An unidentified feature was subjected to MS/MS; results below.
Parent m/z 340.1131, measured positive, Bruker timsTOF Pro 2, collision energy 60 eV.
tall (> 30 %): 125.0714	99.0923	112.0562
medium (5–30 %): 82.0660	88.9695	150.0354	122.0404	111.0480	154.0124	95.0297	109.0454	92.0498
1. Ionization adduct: [M+H]+
2. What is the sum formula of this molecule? C15H18FN3O3S
3. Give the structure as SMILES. CC(C)Cc1noc(CS(=O)CC(=O)Nc2cccc(F)c2)n1
4. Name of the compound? N-(3-fluorophenyl)-2-{[3-(2-methylpropyl)-1,2,4-oxadiazol-5-yl]methanesulfinyl}acetamide
